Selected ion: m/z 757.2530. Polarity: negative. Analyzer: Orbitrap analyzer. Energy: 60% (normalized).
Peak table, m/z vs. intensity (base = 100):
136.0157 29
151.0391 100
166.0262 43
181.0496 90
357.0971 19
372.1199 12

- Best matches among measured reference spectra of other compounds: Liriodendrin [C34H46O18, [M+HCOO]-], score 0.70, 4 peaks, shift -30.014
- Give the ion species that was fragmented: [M+HCOO]-
- Give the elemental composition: C33H44O17
- Which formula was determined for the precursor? C34H45O19-
- Interpreted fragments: 372.1199 C20H20O7-, 357.0971 C19H17O7-, 181.0496 C9H9O4-, 151.0391 C8H7O3-
- To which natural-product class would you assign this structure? Shikimates and Phenylpropanoids; Lignans
- Propose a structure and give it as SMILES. COc1cc(C2OCC3C(c4cc(OC)c(OC5OC(CO)C(O)C(O)C5O)c(OC)c4)OCC23)ccc1OC1OC(CO)C(O)C(O)C1O
- Compound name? (+)-Medioresinol Di-O-
- In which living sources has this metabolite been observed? Eleutherococcus senticosus
